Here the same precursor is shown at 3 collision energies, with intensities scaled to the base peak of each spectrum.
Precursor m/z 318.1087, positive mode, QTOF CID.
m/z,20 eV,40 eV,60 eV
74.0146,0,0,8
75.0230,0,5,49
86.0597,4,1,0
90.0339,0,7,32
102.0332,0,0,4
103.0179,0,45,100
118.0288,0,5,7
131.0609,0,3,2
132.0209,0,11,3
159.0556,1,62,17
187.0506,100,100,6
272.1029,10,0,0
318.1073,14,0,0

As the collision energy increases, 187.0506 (C10H7N2O2+) gives way to 103.0179 (C7H3O+) as the dominant ion.
1. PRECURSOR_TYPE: [M+H]+
2. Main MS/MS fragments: 272.1029 C14H14N3O3+, 187.0506 C10H7N2O2+, 159.0556 C9H7N2O+, 103.0179 C7H3O+, 90.0339 C6H4N+, 75.0230 C6H3+
3. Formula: C15H15N3O5
4. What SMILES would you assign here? Cc1noc(-c2ccc(C(=O)N3CCOC(C(=O)O)C3)cc2)n1
